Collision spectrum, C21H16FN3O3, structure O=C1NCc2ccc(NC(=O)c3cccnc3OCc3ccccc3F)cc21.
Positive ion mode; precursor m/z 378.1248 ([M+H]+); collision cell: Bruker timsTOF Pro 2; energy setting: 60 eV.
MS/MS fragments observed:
83.0298 9
94.0295 10
109.0457 100 C7H6F+
122.0243 15
133.0763 4 C8H9N2+
148.0635 2 C8H8N2O+
161.0722 7
214.1036 3
Collision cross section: 192.2
